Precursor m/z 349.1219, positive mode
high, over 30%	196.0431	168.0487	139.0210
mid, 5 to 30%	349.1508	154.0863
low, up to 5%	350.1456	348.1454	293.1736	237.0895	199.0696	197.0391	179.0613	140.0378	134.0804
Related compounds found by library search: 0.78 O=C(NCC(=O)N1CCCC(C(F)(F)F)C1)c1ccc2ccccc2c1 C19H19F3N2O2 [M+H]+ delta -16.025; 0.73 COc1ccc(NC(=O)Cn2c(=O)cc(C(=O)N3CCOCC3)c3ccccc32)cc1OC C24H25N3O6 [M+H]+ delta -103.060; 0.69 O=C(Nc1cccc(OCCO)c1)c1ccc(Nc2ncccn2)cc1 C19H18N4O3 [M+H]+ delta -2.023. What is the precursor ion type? [M+H]+. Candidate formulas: C17H20N2O4S (+0.7 ppm), C16H18FN4O2P (-1.5 ppm), C18H16N6S (-3.1 ppm), C21H12N6 (+6.5 ppm), C15H19F3N2O2S (+7.7 ppm); 89 CHNOPSFCl formulas within 10 ppm. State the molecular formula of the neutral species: C17H20N2O4S. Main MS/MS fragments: 196.0431 C9H10NO2S+; 168.0487 C8H10NOS+; 154.0863 C8H12NO2+; 139.0210 C7H7OS+. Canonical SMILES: c1(C(=O)NCC(=O)Nc2cc(OC)cc(OC)c2)cc(C)c(C)s1. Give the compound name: N-(3,5-dimethoxyphenyl)-2-[(4,5-dimethylthiophen-2-yl)formamido]acetamide. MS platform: Bruker timsTOF Pro 2. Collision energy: 20 eV. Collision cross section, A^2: 186.3.
